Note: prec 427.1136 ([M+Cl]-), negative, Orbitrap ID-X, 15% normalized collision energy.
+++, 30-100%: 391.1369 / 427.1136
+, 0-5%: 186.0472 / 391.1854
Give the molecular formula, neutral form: C22H18F2N4O
Neutral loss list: ClH (hydrogen chloride) to 391.1369
Common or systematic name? 1-(3-cyano-6-fluoroquinolin-4-yl)-N-(4-fluorophenyl)piperidine-4-carboxamide
Inferred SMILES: N#Cc1cnc2ccc(F)cc2c1N1CCC(C(=O)Nc2ccc(F)cc2)CC1
